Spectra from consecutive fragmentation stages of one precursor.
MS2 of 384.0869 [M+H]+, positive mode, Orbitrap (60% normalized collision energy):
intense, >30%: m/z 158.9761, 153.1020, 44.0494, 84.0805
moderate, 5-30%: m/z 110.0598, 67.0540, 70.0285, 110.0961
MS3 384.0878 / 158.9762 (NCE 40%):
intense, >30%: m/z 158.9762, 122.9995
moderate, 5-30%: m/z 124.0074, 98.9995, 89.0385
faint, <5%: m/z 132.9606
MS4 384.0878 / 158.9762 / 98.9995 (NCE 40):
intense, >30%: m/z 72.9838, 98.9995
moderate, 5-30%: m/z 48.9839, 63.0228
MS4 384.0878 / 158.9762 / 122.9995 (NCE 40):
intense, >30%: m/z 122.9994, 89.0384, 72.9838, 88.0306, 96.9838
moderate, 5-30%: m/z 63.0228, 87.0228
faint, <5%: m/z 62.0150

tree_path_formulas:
C17H20Cl2N3O3+, minus C10H15N3O3 gives C7H5Cl2+, minus C2HCl gives C5H4Cl+
C17H20Cl2N3O3+, minus C10H15N3O3 gives C7H5Cl2+, minus ClH gives C7H4Cl+
1. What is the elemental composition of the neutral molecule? C17H19Cl2N3O3
2. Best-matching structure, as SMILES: CC(C(=O)NCc1ccc(Cl)cc1Cl)N1C(=O)NC2(CCCC2)C1=O
